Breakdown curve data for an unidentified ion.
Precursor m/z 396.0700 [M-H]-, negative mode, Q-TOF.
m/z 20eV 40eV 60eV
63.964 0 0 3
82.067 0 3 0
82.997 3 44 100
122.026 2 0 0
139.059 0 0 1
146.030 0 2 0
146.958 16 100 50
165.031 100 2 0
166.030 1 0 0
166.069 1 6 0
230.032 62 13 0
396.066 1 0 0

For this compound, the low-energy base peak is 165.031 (C7H5N2O3-) and the high-energy base peak is 82.997 (C4H3S-).
Fragments	230.032 C9H12NO2S2-; 165.031 C7H5N2O3-; 146.958 C4H3O2S2-; 82.997 C4H3S-
Formula	C16H19N3O5S2
Smiles	NC(=O)c1ccc(CNC(=O)c2sccc2S(=O)(=O)N2CCCCC2)o1
